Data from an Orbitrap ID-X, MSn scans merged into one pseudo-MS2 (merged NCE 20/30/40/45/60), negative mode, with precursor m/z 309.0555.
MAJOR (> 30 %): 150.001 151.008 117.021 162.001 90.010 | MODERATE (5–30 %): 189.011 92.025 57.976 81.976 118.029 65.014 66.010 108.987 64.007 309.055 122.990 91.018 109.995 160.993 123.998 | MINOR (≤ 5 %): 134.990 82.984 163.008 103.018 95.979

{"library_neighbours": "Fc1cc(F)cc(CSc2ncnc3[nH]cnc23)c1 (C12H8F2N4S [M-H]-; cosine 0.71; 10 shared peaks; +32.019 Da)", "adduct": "[M-H]-", "neutral_mass": "310.0637", "formula": "C14H10N6OS", "rdbe": "13", "groups": "thioether; benzene ring; imidazole; pyrimidine", "smiles": "c1nc(SCc2nnc(-c3ccccc3)o2)c2[nH]cnc2n1"}
